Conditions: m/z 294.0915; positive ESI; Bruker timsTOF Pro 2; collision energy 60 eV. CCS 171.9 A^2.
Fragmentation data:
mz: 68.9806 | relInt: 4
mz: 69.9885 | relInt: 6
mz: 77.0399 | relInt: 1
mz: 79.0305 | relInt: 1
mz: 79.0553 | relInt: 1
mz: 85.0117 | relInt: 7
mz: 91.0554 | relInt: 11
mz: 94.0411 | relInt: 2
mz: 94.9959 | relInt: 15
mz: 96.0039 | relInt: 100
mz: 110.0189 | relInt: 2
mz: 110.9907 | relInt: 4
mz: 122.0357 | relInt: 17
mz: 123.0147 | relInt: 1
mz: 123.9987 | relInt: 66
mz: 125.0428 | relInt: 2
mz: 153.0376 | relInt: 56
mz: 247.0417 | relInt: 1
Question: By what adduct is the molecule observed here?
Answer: [M+H]+
Question: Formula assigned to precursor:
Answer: C13H16N3O3S+
Question: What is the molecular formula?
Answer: C13H15N3O3S
Question: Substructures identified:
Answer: carboxylic acid; amide; thiophene; pyrazole
Question: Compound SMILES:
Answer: CCCc1ccc(C(=O)Nc2ccn(CC(=O)O)n2)s1
Question: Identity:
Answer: 2-[3-(5-propylthiophene-2-amido)-1H-pyrazol-1-yl]acetic acid
